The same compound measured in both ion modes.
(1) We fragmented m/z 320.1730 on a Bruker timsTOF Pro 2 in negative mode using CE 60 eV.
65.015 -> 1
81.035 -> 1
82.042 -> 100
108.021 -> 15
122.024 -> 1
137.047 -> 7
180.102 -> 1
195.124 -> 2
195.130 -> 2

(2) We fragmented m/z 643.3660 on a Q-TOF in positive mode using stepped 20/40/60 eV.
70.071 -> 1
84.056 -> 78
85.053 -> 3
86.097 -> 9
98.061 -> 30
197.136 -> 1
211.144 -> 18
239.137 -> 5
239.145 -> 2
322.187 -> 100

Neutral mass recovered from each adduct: 321.1803 from 320.1730 as [M-H]-; 321.1794 from 643.3660 as [2M+H]+.
1. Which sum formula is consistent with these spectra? C15H23N5O3
2. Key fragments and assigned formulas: from the [M-H]- precursor, 137.047 C5H5N4O-, 108.021 C4H2N3O-, 82.042 C3H4N3-
3. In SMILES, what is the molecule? CN1C(=O)CCC1C(=O)NC(CC(C)C)C(=O)Nc1cc[nH]n1
4. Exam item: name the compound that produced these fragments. 4-methyl-2-[(1-methyl-5-oxopyrrolidin-2-yl)formamido]-N-(1H-pyrazol-3-yl)pentanamide
